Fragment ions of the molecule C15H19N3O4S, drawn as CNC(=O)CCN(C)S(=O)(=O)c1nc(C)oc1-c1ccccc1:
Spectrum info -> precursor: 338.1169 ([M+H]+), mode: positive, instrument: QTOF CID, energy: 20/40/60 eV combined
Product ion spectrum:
77.039 20 C6H5+
86.061 5 C4H8NO+
89.040 24
103.055 6
105.034 98
116.050 11 C8H6N+
117.034 7
130.066 11 C9H8N+
137.039 53
146.061 4 C9H8NO+
152.017 3
158.061 27 C10H8NO+
160.077 26 C10H10NO+
179.049 43
222.023 29 C10H8NO3S+
240.033 4
253.065 51 C11H13N2O3S+
265.065 100 C12H13N2O3S+
307.075 19 C14H15N2O4S+
338.118 51 C15H20N3O4S+
Ion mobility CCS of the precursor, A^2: 174.9
